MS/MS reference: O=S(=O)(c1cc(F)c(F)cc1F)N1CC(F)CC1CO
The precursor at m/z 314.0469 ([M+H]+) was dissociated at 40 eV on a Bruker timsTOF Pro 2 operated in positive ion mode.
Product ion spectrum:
strong (>30%): 131.0108 [C6H2F3+] 147.0060 194.9731
medium (5-30%): 68.0499 [C4H6N+] 80.0500 [C5H6N+] 81.0137 [C5H2F+] 88.0557 [C4H7FN+] 119.0115 159.0166
